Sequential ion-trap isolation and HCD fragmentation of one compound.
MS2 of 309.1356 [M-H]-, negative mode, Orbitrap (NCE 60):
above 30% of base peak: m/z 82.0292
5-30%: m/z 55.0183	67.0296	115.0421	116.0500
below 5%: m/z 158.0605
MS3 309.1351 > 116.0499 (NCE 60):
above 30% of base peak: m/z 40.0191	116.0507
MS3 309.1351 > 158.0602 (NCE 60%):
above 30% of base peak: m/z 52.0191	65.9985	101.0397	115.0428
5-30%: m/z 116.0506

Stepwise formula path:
C17H17N4O2- -(C9H11N3O2)-> C8H6N-
C17H17N4O2- -(C7H9N3O)-> C10H8NO-
Proposed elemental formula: C17H18N4O2. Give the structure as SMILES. C(CCNC(=O)c1c(-c2ccccc2)noc1C)n1ccnc1. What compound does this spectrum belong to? N-[3-(1H-imidazol-1-yl)propyl]-5-methyl-3-phenyl-1,2-oxazole-4-carboxamide.
